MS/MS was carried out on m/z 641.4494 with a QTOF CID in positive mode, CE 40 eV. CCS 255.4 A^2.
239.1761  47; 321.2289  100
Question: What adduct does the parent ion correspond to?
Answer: [2M+H]+
Question: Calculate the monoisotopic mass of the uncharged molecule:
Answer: 320.2212
Question: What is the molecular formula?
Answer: C17H28N4O2
Question: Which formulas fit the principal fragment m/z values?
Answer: 321.2289 C17H29N4O2+; 239.1761 C13H23N2O2+
Question: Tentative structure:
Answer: COC1CCCCC1NC(=O)N1CCCC1Cn1ccnc1C
Question: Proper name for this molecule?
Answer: N-[(1S,2S)-2-methoxycyclohexyl]-2-[(2-methyl-1H-imidazol-1-yl)methyl]pyrrolidine-1-carboxamide
